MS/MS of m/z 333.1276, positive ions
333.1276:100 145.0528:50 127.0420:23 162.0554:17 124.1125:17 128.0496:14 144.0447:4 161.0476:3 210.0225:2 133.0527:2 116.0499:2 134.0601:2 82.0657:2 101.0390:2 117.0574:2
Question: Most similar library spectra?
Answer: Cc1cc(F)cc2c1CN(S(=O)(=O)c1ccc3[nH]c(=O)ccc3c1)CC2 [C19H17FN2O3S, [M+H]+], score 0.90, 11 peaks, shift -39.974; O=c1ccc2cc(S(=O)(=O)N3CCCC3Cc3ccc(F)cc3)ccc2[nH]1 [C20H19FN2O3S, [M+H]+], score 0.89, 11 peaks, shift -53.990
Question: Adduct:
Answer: [M+H]+
Question: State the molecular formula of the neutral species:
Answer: C17H20N2O3S
Question: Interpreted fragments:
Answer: 145.0528 C9H7NO+; 128.0496 C9H6N+; 124.1125 C8H14N+
Question: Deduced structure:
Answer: O=c1ccc2cc(S(=O)(=O)N3CCC(C4CC4)CC3)ccc2[nH]1
Question: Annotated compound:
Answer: 6-[(4-cyclopropylpiperidin-1-yl)sulfonyl]-1,2-dihydroquinolin-2-one
Question: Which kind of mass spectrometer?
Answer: Bruker timsTOF Pro 2
Question: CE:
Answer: stepped 20/40/60 eV
Question: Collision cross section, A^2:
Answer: 188.0
